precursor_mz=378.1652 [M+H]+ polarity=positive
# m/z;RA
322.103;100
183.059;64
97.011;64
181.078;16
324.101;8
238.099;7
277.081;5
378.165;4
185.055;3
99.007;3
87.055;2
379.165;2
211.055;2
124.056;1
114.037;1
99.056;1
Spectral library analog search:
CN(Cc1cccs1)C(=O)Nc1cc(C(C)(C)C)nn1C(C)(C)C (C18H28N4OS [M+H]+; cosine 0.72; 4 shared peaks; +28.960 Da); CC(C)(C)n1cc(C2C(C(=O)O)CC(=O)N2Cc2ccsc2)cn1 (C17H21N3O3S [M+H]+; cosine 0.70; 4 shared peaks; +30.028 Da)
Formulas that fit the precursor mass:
C19H24FN3O2S (+1.6 ppm), C11H29ClN5O5P (-4.1 ppm), C10H24FN5O9 (+5.6 ppm), C13H24ClF4N5O (-7.0 ppm), C13H29ClFN3O4S (+7.4 ppm); 94 CHNOPSFCl formulas within 10 ppm
Determine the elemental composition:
C19H24FN3O2S
Candidate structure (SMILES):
CC(C)(C)N(CC(=O)NCc1cccs1)CC(=O)Nc1ccc(F)cc1
Record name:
2-[tert-butyl({[(4-fluorophenyl)carbamoyl]methyl})amino]-N-[(thiophen-2-yl)methyl]acetamide
Instrument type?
Bruker timsTOF Pro 2
CE:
20 eV
CCS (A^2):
192.9
